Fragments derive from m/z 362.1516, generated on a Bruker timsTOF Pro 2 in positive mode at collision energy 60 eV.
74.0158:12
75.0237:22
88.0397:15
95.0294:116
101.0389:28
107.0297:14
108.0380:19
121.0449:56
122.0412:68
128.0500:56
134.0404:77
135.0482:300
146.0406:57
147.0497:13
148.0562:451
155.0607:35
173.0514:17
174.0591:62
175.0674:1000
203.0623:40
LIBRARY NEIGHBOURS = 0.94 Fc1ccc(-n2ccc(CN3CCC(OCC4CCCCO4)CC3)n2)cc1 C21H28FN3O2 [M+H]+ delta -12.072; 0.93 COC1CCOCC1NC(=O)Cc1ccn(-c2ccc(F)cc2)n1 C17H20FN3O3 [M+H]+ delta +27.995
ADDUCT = [M+H]+
NEUTRAL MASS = 361.1438
FORMULA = C18H20FN3O4
FRAGMENTS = 203.0623 C11H8FN2O+; 175.0674 C10H8FN2+; 174.0591 C10H7FN2+; 146.0406 C9H5FN+; 95.0294 C6H4F+
RDBE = 10
SMILES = O=C(O)CN(C(=O)Cc1ccn(-c2ccc(F)cc2)n1)C1CCOCC1
